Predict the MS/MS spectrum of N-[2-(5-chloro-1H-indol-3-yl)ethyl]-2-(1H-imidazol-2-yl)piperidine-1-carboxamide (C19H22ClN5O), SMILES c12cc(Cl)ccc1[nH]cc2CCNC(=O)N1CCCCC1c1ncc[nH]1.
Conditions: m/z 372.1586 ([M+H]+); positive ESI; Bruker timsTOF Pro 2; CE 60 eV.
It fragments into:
mz:84.0812 | rel:100 | label:C5H10N+; mz:69.0451 | rel:15 | label:C3H5N2+; mz:135.0925 | rel:9 | label:C8H11N2+; mz:143.0738 | rel:6 | label:C10H9N+; mz:178.0979 | rel:3 | label:C9H12N3O+; mz:107.0612 | rel:3 | label:C6H7N2+; mz:108.0677 | rel:3 | label:C6H8N2+
Collision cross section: 180.8
